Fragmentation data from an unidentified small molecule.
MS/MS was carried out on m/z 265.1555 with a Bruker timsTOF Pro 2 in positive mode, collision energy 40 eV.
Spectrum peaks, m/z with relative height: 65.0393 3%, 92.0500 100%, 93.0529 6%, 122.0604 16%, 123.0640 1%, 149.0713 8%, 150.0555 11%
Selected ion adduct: [M+H]+. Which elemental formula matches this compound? C14H20N2O3. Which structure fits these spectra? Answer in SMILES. COc1cc(C)cnc1C(=O)NCC1CCCOC1.
